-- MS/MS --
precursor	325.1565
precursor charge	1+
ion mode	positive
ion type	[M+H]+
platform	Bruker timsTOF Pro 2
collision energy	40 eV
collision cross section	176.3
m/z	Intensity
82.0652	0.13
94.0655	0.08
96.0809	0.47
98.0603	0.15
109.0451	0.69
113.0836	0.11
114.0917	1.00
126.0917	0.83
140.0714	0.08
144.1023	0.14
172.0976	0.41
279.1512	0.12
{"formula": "C16H21FN2O4", "smiles": "COCC1(C(=O)O)CCCN1CC(=O)NCc1ccc(F)cc1"}
